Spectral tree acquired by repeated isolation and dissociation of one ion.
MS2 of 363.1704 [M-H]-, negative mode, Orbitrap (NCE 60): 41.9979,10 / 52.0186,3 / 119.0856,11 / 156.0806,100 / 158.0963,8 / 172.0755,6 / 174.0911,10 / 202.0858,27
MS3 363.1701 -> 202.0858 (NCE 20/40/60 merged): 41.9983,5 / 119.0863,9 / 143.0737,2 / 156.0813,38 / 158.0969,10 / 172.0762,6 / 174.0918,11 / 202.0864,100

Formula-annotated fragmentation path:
C22H23N2O3- -(C10H11NO)-> C12H12NO2-
Q: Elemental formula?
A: C22H24N2O3
Q: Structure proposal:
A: COC(=O)C(Cc1c[nH]c2ccccc12)NC(=O)c1c(C)cc(C)cc1C
